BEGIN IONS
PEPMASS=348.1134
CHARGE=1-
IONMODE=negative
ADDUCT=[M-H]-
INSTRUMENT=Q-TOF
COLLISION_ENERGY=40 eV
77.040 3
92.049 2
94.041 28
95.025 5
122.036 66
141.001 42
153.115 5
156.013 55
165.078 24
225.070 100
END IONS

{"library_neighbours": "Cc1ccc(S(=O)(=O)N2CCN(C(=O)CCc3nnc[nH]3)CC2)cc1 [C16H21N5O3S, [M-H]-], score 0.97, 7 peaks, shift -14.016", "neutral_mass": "349.1209", "formula": "C15H19N5O3S", "smiles": "O=C(CCc1nnc[nH]1)N1CCN(S(=O)(=O)c2ccccc2)CC1"}
